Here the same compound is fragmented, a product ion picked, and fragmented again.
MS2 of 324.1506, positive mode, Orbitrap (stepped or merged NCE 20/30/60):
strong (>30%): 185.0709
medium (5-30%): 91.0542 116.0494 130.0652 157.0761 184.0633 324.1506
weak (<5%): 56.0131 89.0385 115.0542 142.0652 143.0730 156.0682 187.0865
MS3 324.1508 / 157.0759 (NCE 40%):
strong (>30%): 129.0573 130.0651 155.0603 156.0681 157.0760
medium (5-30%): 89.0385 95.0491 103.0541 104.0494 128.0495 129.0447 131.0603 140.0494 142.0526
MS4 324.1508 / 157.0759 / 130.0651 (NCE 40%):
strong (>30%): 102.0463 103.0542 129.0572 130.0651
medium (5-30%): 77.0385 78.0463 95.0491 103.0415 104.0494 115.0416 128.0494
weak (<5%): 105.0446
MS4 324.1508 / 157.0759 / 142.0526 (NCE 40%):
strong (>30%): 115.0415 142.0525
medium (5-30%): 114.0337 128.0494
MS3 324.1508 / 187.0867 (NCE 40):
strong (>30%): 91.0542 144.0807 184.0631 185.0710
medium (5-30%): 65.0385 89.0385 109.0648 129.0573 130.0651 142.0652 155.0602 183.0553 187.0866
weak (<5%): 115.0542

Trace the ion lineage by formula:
C19H19FN3O+, minus C9H10FNO gives C10H9N2+, minus CHN gives C9H8N+
C19H19FN3O+, minus C9H10FNO gives C10H9N2+, minus CH3 gives C9H6N2+
C19H19FN3O+, minus C8H8FN gives C11H11N2O+
{"adduct": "[M+H]+", "formula": "C19H18FN3O", "smiles": "Fc1ccccc1CCNCc1cccc(Oc2ncccn2)c1", "name": "2-(2-fluorophenyl)-N-[3-(pyrimidin-2-yloxy)benzyl]ethanamine"}
